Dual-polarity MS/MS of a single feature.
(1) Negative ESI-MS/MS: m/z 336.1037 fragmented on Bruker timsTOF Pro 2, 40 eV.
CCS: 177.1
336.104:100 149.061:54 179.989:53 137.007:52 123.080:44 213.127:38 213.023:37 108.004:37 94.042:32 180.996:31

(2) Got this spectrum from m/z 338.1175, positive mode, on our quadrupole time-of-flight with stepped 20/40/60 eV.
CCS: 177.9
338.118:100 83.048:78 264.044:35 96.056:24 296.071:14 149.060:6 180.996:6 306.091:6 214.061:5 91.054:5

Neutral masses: 337.1110 from 336.1037 as [M-H]-, 337.1102 from 338.1175 as [M+H]+.
FORMULA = C15H19N3O4S
FRAGMENTS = from the [M-H]- precursor, 213.023 C9H9O4S-; 149.061 C9H9O2-; 137.007 C7H5OS-; 123.080 C8H11O-; 94.042 C4H4N3-
SMILES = C(C)Cn1nccc1NS(=O)(=O)c1cccc(C(=O)OC)c1C
